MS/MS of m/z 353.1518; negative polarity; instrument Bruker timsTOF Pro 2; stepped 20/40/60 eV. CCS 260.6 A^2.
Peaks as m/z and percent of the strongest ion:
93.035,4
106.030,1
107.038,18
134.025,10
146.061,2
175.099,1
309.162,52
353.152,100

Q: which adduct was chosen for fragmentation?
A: [M-H]-
Q: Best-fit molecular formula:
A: C20H22N2O4
Q: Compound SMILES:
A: O=C(O)c1cc(NC(=O)C2CCCCN2Cc2ccccc2)ccc1O
Q: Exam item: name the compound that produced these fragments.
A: 5-(1-benzylpiperidine-2-amido)-2-hydroxybenzoic acid
